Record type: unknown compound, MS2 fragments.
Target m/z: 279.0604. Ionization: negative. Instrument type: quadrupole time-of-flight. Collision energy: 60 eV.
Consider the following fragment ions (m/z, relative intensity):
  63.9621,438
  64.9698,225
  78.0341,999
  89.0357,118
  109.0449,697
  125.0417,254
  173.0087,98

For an [M-H]- ion, the uncharged species has mass 279.0604 + 1.0073 = 280.0677 Da.
Taking C13H13FN2O2S from the 45 candidates at 10 ppm (-1.8 ppm error, RDBE 8).
Taking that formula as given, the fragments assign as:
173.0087 C7H6FO2S-, loss of C6H6N2
78.0341 C5H4N-, loss of C8H8FNO2S
64.9698 HO2S-, loss of C13H11FN2
63.9621 O2S-, loss of C13H12FN2
Assigned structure n1cccc(CNS(=O)(=O)c2ccc(F)c(C)c2)c1; molecular formula C13H13FN2O2S.
